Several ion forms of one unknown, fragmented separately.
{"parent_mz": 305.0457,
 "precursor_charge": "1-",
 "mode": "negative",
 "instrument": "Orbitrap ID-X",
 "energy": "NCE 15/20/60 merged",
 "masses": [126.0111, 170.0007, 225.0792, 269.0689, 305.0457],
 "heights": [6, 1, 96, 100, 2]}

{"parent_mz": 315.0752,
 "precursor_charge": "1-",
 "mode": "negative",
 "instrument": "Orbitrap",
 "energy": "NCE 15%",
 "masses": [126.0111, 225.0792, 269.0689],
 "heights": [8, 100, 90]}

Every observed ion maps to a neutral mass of 270.0763 from 305.0457 as [M+Cl]-; 270.0770 from 315.0752 as [M+HCOO]-.
Formula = C12H15ClN2O3
Fragments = from the [M+HCOO]- precursor, 269.0689 C12H14ClN2O3-, 225.0792 C11H14ClN2O-, 126.0111 C6H5ClN-
Smiles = CC(C)(C)NC(=O)Nc1ccc(Cl)c(C(=O)O)c1
